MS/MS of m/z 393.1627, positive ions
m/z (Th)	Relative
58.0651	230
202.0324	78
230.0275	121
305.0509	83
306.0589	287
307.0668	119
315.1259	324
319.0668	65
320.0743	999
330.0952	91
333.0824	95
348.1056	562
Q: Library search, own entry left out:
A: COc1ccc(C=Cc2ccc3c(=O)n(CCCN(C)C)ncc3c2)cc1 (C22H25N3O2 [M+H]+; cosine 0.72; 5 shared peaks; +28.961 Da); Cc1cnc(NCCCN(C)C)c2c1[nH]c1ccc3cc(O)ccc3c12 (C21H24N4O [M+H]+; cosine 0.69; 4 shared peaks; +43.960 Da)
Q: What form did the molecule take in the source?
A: [M+H]+
Q: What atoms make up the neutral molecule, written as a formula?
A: C23H24N2O2S
Q: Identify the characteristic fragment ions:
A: 58.0651 = dimethyliminium
Q: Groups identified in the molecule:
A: phenol; tertiary amine; benzene ring; pyridine; thiophene
Q: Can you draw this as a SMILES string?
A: Cc1cc(O)c(-c2ccc(C(C)CN(C)C)cc2)c2c1[nH]c(=O)c1sccc12
Q: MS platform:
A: Orbitrap ID-X
Q: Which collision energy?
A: NCE 45%
